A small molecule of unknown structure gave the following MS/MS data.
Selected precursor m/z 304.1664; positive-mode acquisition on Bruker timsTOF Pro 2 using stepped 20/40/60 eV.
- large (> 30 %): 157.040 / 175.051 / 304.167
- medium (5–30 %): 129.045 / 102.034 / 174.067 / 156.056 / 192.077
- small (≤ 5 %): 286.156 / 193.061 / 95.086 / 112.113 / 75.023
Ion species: [M+H]+. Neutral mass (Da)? 303.1583. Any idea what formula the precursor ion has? C16H22N3O3+. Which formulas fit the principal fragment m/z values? 175.051 C9H7N2O2+; 157.040 C9H5N2O+; 129.045 C8H5N2+. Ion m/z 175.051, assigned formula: C9H7N2O2+. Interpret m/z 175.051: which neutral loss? C7H15NO. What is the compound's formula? C16H21N3O3. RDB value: 8. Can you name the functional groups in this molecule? amide; alcohol; benzene ring; imidazole. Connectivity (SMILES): O=C(NC1CCC(CO)CC1)c1cccc2[nH]c(CO)nc12. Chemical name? 2-(hydroxymethyl)-N-[(1s,4s)-4-(hydroxymethyl)cyclohexyl]-1H-1,3-benzodiazole-4-carboxamide.
